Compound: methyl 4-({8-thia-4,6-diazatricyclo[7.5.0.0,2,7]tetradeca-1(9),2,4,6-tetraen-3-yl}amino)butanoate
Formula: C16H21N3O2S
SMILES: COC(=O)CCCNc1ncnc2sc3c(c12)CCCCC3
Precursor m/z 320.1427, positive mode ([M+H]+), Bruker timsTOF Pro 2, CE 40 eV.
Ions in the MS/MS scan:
{{86.060, 5} C4H8NO+ | {101.060, 59} C5H9O2+ | {193.075, 3} | {203.064, 16} C11H11N2S+ | {205.065, 3} | {220.091, 100} C11H14N3S+ | {222.088, 6} | {232.090, 5} C12H14N3S+ | {234.106, 10} C12H16N3S+ | {245.111, 13} C14H17N2S+ | {260.122, 11} C14H18N3S+ | {270.106, 6} C15H16N3S+ | {288.117, 36} C15H18N3OS+ | {290.116, 3} | {320.142, 58} C16H22N3O2S+}
CCS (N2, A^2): 173.6
